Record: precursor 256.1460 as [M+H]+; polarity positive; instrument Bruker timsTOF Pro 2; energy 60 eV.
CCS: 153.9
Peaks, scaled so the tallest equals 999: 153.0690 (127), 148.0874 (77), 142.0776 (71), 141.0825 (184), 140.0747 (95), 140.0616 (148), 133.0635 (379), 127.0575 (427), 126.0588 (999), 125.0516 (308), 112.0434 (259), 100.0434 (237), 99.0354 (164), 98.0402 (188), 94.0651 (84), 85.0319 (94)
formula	C12H18FN3O2
name	2-[4-(6-ethyl-5-fluoropyrimidin-4-yl)morpholin-3-yl]ethan-1-ol
smiles	CCc1ncnc(N2CCOCC2CCO)c1F
